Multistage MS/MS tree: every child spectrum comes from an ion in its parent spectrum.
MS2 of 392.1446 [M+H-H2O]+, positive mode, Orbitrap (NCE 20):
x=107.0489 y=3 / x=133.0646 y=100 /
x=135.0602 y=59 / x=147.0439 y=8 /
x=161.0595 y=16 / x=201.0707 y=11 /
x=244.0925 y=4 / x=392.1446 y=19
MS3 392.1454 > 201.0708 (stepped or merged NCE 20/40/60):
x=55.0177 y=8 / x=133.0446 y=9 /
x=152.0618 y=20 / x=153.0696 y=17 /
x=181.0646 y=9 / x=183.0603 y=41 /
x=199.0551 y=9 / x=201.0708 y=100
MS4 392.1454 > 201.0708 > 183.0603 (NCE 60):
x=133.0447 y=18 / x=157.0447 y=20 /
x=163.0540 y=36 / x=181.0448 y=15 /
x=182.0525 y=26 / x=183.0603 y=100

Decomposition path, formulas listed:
C24H20F2NO2+ -(C11H10FNO)-> C13H10FO+ -(H2O)-> C13H8F+
What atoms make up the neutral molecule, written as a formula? C24H21F2NO3. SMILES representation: O=C1C(CCC(O)c2ccc(F)cc2)C(c2ccc(O)cc2)N1c1ccc(F)cc1. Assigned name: Ezetimibe.
